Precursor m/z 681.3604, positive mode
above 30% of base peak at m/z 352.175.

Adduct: [2M+Na]+
Formula: C17H23N5O2
Fragments: 352.175 C17H23N5NaO2+
Instrument: Bruker timsTOF Pro 2
Collision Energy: 20/40/60 eV combined
Ccs: 268.9
